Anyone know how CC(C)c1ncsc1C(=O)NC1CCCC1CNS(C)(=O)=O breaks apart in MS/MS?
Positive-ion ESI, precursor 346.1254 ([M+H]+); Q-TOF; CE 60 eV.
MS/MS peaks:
65.0392  6.1 C5H5+
82.0653  9.9 C5H8N+
86.0060  14.0 C3H4NS+
93.0337  7.5 C6H5O+
98.0061  15.2
99.0267  56.7
109.0109  8.8 C6H5S+
110.0601  6.9 C6H8NO+
112.0219  100.0 C5H6NS+
113.0297  97.5 C5H7NS+
126.0377  29.5 C6H8NS+
127.0218  8.3
128.0534  60.2 C6H10NS+
136.0218  13.2 C7H6NS+
154.0323  23.0 C7H8NOS+
155.0307  6.8
Collision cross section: 176.3
